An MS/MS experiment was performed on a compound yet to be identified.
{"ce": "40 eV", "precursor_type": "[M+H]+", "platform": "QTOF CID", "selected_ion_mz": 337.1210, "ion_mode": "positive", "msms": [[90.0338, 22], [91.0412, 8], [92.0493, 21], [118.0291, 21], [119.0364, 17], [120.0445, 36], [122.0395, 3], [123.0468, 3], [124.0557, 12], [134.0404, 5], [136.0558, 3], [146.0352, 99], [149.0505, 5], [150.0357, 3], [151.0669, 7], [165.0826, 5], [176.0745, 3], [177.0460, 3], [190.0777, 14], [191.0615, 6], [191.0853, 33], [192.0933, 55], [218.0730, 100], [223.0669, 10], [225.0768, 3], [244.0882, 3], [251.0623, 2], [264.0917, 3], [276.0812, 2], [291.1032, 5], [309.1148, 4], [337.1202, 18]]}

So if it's [M+H]+, the molecule itself is 337.1210 - 1.0073 = 336.1137 Da.
How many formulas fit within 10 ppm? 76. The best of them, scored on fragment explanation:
C9H15ClF2N10 -0.2 ppm, 96%
C17H13FN6O +0.7 ppm, 100%
C14H14F2N6O2 -2.7 ppm, 97%
C15H18FN4O2P -4.2 ppm, 96%
Taking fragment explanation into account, C17H13FN6O ranks highest (+0.7 ppm; RDBE 14).
Formulas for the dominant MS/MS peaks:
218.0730 C11H9FN3O+, loss of C6H5N3
192.0933 C10H11FN3+, loss of C7H3N3O
190.0777 C10H9FN3+, loss of C7H5N3O
146.0352 C7H4N3O+, loss of C10H10FN3
Observed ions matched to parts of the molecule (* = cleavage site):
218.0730 *C(=O)Nc1c(-c2ccc(F)cc2)ncn1C
192.0933 *Nc1c(-c2ccc(F)cc2)ncn1C
190.0777 *Nc1c(-c2ccc(F)cc2)ncn1C
146.0352 *C(=O)c1cccc2nn[nH]c12
Record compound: N-[4-(4-fluorophenyl)-1-methyl-1H-imidazol-5-yl]-1H-1,2,3-benzotriazole-7-carboxamide [C17H13FN6O] Cn1cnc(-c2ccc(F)cc2)c1NC(=O)c1cccc2nn[nH]c12
